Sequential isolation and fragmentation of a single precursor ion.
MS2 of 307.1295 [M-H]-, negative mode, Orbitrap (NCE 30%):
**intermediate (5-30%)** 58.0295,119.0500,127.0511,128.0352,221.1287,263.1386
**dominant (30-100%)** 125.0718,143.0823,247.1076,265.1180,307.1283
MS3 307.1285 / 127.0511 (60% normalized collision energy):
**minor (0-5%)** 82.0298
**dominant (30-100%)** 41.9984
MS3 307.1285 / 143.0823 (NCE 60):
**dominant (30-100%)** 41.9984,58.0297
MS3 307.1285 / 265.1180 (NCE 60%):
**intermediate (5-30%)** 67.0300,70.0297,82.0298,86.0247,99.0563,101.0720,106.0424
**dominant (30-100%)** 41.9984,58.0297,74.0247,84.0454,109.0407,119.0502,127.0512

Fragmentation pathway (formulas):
C15H19N2O5-, minus C10H12O3 gives C5H7N2O2-
C15H19N2O5-, minus C9H8O3 gives C6H11N2O2-
C15H19N2O5-, minus C2H2O gives C13H17N2O4-
Question: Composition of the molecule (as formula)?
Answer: C15H20N2O5
Question: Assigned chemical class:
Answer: Benzenoids > Phenols > 1-hydroxy-2-unsubstituted benzenoids
Question: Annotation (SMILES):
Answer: CC(=O)NC(CCC(=O)O)C(=O)NCCc1ccc(O)cc1
